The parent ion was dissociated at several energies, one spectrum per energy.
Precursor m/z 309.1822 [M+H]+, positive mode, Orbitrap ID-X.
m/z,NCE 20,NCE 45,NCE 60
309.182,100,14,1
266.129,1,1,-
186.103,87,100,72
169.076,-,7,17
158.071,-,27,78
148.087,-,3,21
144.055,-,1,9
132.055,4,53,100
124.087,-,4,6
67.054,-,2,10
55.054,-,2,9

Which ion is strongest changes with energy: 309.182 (C17H21N6+) at the low end, 132.055 (C7H6N3+) at the high end.
{"formula": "C17H20N6", "smiles": "Cc1cnc(N(C)C2CCCN(c3ncccc3C#N)C2)nc1"}
